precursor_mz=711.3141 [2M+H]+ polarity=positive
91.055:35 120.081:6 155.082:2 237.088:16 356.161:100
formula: C19H21N3O4
diagnostic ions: 91.055 = benzyl/tropylium
groups: amide; lactam; alcohol; benzene ring
smiles: O=C1CC(C(=O)N2CC(c3cc(CO)on3)C2)CN1Cc1ccccc1
name: 1-benzyl-4-{3-[5-(hydroxymethyl)-1,2-oxazol-3-yl]azetidine-1-carbonyl}pyrrolidin-2-one
instrument: Bruker timsTOF Pro 2
collision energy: stepped 20/40/60 eV
ccs: 259.3
